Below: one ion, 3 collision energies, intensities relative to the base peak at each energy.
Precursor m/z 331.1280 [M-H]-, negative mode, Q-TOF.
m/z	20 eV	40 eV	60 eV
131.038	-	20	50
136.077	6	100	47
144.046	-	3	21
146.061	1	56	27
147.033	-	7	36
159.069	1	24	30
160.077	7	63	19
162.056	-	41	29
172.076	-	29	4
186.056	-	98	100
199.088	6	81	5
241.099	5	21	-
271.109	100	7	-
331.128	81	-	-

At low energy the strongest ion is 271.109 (C15H15N2O3-), but at high energy 186.056 (C11H8NO2-) outgrows it.
Question: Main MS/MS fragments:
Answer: 271.109 C15H15N2O3-, 199.088 C12H11N2O-, 186.056 C11H8NO2-, 172.076 C11H10NO-, 162.056 C9H8NO2-, 160.077 C10H10NO-, 159.069 C10H9NO-, 147.033 C8H5NO2-
Question: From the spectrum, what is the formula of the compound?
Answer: C15H19F3N2O3
Question: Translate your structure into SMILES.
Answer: CCc1ccc(O)c(NC(=O)C2COCCN2CC(F)(F)F)c1
